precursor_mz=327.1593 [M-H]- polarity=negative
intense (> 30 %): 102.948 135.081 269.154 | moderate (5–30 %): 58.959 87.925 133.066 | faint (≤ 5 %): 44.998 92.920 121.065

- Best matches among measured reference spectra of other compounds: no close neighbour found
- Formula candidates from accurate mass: C15H24F4O3 (+1.3 ppm), C21H25FS (+1.5 ppm), C20H24O4 (-2.7 ppm), C11H26FN4O4P (-3.0 ppm), C14H29ClO6 (+4.0 ppm); 20 CHNOPSFCl formulas within 5 ppm
- Identify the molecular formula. C20H24O4
- How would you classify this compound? Benzene and substituted derivatives / Diphenylmethanes
- 2D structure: Cc1cc(OCC(=O)O)cc(C)c1Cc1ccc(O)c(C(C)C)c1
- Proper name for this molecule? Sobetirome
- Instrument: Orbitrap ID-X
- Energy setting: 60% (normalized)
